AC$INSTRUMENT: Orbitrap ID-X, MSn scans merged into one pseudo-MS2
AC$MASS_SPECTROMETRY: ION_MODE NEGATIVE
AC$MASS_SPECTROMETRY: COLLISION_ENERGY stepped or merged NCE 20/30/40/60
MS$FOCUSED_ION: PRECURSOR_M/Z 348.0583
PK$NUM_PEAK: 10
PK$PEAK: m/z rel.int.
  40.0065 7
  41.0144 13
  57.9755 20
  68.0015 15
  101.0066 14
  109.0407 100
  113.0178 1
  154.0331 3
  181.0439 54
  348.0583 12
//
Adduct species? [M-H]-. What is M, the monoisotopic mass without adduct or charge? 349.0652. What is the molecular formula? C16H16ClN3O2S. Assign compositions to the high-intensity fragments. 181.0439 C8H9N2OS-. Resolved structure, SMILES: O=C(Cc1csc(NC(=O)C2CC2)n1)NCc1ccc(Cl)cc1.
